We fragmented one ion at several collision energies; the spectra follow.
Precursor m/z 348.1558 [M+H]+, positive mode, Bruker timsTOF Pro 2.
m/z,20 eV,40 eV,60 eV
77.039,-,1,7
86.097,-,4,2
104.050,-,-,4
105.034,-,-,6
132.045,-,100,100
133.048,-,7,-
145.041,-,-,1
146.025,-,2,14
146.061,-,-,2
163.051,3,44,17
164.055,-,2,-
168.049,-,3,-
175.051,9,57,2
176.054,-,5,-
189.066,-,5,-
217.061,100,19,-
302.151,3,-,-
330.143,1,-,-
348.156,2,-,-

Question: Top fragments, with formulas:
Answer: 217.061 C11H9N2O3+, 175.051 C9H7N2O2+, 163.051 C8H7N2O2+, 146.025 C8H4NO2+
Question: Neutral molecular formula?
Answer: C17H21N3O5
Question: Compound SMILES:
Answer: C(CCC)C(NC(=O)CCn1c(=O)[nH]c(=O)c2ccccc21)C(=O)O
Question: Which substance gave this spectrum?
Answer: 2-[3-(2,4-dioxo-1,2,3,4-tetrahydroquinazolin-1-yl)propanamido]hexanoic acid
